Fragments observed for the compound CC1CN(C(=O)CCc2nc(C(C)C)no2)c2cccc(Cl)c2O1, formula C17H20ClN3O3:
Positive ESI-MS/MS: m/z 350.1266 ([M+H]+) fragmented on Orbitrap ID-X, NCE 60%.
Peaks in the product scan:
41.038(3);54.034(15);55.018(100);125.034(9);154.005(4);173.059(3);182.036(3);184.052(3)
